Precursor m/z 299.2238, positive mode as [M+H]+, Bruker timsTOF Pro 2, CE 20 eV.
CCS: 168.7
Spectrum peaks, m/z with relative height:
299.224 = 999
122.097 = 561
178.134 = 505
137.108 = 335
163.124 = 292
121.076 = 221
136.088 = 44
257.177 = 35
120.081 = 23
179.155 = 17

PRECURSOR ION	C18H27N4+
FORMULA	C18H26N4
SMILES	C1(NCc2ccc(CC)nc2)CCCc2cnn(C(C)C)c21
